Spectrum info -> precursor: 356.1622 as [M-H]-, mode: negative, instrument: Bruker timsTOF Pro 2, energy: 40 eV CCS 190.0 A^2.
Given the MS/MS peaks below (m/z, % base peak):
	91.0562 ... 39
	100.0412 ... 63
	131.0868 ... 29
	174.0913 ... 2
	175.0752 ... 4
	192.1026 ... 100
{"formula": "C19H23N3O4", "smiles": "Cc1cc(=O)n(C)cc1NC(=O)NC(CCC(=O)O)Cc1ccccc1"}
